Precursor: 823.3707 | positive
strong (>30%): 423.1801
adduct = [2M+Na]+
formula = C24H24N4O2
instrument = Bruker timsTOF Pro 2
collision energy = 60 eV
ccs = 282.5
